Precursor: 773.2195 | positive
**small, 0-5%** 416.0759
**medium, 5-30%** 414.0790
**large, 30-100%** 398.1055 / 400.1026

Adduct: [2M+Na]+
Formula: C19H19ClFN3O2
Precursor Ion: C38H38Cl2F2N6NaO4+
Rdbe: 11
Instrument: Bruker timsTOF Pro 2
Collision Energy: 20 eV
Ccs: 263.7
